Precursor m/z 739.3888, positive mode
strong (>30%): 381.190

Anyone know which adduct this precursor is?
[2M+Na]+
Exact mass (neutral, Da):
358.2005
What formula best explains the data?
C19H26N4O3
Main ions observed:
381.190 C19H26N4NaO3+
From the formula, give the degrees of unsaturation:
9
MS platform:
Bruker timsTOF Pro 2
Which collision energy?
20 eV
Collision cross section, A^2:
264.6
